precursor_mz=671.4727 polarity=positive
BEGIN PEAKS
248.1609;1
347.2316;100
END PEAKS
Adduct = [2M+Na]+
Formula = C18H32N2O3
Fragments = 347.2316 C18H32N2NaO3+
Instrument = Bruker timsTOF Pro 2
Collision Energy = 60 eV
Ccs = 254.8
